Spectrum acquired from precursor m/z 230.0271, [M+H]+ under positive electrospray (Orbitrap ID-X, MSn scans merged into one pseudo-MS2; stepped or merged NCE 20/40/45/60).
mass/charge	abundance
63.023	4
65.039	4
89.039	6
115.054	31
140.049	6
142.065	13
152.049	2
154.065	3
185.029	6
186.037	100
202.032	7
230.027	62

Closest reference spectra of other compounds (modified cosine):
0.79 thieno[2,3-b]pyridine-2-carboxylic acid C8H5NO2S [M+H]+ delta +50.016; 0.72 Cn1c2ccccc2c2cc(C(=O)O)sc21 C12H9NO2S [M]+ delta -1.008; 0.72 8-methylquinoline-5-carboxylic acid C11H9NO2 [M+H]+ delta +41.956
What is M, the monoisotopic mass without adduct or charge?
229.0197
Based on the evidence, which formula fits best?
C12H7NO2S
Compound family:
Organoheterocyclic compounds / Quinolines and derivatives
Can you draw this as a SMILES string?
O=C(O)c1cc2cc3ccccc3nc2s1
